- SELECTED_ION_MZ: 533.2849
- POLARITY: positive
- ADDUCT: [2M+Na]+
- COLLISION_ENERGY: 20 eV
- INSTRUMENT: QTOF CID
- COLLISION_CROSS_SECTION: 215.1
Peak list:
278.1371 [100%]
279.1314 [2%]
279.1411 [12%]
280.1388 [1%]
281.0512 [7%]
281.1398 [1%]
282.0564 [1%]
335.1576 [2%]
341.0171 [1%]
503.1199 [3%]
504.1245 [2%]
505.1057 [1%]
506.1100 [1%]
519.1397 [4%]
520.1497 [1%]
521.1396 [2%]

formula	C13H21NO4
